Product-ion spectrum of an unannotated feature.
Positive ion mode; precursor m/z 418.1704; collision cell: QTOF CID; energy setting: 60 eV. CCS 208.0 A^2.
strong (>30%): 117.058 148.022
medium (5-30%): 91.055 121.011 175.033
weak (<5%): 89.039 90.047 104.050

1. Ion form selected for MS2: [M+H]+
2. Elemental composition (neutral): C23H23N5OS
3. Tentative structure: O=C(NCc1ccccc1)C1CCN(c2nn3cc(-c4ccccc4)nc3s2)CC1
